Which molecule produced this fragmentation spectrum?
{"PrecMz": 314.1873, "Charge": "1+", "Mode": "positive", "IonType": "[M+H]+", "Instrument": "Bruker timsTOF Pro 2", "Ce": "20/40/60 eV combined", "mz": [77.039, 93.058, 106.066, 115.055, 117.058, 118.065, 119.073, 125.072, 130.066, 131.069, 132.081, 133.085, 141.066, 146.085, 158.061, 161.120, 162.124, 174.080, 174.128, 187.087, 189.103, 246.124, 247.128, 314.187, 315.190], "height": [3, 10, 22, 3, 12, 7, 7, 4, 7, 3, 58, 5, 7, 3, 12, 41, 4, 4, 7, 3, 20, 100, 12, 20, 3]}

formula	C18H23N3O2
name	6-{[cyclopentyl(phenyl)amino]methyl}-1,3-dimethyl-1,2,3,4-tetrahydropyrimidine-2,4-dione
smiles	Cn1c(CN(c2ccccc2)C2CCCC2)cc(=O)n(C)c1=O
